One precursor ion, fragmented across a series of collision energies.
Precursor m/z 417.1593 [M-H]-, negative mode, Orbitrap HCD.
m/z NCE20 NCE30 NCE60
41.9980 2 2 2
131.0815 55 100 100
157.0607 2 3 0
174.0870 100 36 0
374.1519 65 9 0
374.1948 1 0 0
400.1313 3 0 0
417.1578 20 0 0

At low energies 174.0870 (C6H12N3O3-) dominates the spectrum; 131.0815 (C5H11N2O2-) does so at high energies.
{"fragments": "374.1519 C19H24N3O3S-, 174.0870 C6H12N3O3-, 131.0815 C5H11N2O2-", "formula": "C20H26N4O4S", "class": "Amino acids, peptides, and analogues", "smiles": "CC(C)c1ccc(-c2nc(CC(=O)NC(CCCNC(N)=O)C(=O)O)cs2)cc1"}
